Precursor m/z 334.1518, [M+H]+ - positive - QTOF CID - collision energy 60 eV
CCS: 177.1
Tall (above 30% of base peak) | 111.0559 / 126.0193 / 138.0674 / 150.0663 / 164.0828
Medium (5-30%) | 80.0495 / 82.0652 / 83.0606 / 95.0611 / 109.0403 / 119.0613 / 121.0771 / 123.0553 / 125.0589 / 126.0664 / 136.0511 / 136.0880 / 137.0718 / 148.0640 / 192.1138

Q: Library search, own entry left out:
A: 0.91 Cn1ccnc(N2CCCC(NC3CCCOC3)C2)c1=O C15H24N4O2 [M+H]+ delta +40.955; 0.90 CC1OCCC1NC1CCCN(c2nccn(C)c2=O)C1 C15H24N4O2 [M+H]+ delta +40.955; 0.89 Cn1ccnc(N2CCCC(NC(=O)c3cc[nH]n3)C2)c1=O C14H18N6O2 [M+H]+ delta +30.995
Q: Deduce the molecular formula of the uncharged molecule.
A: C15H19N5O4
Q: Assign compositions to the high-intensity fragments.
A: 164.0828 C8H10N3O+, 150.0663 C7H8N3O+, 138.0674 C6H8N3O+, 126.0193 C5H4NO3+, 111.0559 C5H7N2O+
Q: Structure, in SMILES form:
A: COc1cc(C(=O)NC2CCCN(c3nccn(C)c3=O)C2)on1
Q: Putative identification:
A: 3-methoxy-N-[1-(4-methyl-3-oxo-3,4-dihydropyrazin-2-yl)piperidin-3-yl]-1,2-oxazole-5-carboxamide
